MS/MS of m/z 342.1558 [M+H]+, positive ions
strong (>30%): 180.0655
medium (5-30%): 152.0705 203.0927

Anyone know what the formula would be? C17H19N5O3. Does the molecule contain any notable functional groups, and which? amide, methoxy, pyridine. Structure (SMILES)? c1ccn2c(CCNC(=O)Cn3cc(OC)c(=O)cc3C)nnc2c1. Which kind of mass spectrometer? Orbitrap ID-X. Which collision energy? 30% (normalized).
